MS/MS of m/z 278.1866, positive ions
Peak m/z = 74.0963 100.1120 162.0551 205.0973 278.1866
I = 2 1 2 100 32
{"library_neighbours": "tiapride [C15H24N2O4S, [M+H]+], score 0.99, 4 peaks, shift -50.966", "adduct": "[M+H]+", "formula": "C15H23N3O2", "fragments": "205.0973 C11H13N2O2+", "groups": "amide; tertiary amine; benzene ring", "smiles": "c1(NC(C)=O)ccc(C(=O)NCCN(CC)CC)cc1", "name": "N-Acetylprocainamide", "instrument": "Orbitrap ID-X", "collision_energy": "NCE 20"}
